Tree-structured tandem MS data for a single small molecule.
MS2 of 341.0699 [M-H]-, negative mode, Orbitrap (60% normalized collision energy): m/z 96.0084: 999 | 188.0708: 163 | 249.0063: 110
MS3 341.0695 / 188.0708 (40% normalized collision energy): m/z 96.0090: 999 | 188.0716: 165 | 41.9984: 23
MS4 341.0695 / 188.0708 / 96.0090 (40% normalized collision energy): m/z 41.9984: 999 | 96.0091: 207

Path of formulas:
C18H14ClN2O3-, minus C7H4ClNO gives C11H10NO2-, minus C7H8 gives C4H2NO2-
1. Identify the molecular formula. C18H15ClN2O3
2. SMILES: O=C(NN1C(=O)C2C3C=CC(C4CC34)C2C1=O)c1ccc(Cl)cc1
